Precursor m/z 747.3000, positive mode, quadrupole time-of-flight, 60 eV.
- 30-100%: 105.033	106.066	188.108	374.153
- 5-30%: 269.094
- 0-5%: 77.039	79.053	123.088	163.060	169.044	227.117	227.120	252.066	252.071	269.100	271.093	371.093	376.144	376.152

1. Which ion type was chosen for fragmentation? [2M+H]+
2. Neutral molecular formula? C19H23N3O3S
3. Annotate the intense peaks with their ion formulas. 374.153 C19H24N3O3S+; 188.108 C12H14NO+; 106.066 C7H8N+; 105.033 C7H5O+; 77.039 C6H5+
4. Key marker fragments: 105.033 = benzoyl, 77.039 = phenyl
5. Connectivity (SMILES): Cc1ccc(CNS(=O)(=O)C2CCCN(C(=O)c3ccccc3)C2)cn1
